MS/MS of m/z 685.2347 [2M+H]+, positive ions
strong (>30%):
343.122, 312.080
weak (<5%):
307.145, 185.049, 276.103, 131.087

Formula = C19H19ClN2O2
Fragments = 312.080 C18H15ClNO2+
Name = N-[2-chloro-5-(methylcarbamoyl)phenyl]-1,2,3,4-tetrahydronaphthalene-1-carboxamide
Smiles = CNC(=O)c1ccc(Cl)c(NC(=O)C2CCCc3ccccc32)c1
Instrument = Bruker timsTOF Pro 2
Collision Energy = 40 eV
Ccs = 247.2
